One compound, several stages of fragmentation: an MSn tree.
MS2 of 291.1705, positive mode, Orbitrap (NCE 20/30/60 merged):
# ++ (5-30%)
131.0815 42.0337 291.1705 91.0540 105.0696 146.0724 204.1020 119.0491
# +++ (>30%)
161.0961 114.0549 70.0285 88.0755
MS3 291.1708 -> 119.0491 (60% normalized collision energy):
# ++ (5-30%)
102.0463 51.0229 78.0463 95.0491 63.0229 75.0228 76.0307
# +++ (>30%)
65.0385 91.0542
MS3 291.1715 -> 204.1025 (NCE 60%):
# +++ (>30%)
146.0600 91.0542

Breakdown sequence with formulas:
C16H23N2O3+ -(C8H16N2O2)-> C8H7O+
C16H23N2O3+ -(C4H9NO)-> C12H14NO2+
adduct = [M+H]+
formula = C16H22N2O3
smiles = COc1ccccc1C1(CNC(=O)N2CCOCC2)CC1
